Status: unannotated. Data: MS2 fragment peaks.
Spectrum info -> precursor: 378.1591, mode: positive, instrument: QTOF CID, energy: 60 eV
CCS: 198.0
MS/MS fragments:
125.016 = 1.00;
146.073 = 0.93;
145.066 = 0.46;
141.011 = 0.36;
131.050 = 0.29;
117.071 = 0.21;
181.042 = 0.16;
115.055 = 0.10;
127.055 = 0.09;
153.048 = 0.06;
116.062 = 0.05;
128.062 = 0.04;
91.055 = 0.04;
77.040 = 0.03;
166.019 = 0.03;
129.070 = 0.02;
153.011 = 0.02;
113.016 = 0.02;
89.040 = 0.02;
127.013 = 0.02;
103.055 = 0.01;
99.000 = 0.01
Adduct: [M+H]+
Formula: C19H24ClN3O3
Groups: amide; benzene ring; aryl chloride
Smiles: c1(C(C)(C)C)noc(CCC(=O)NC2CCCOc3cc(Cl)ccc32)n1
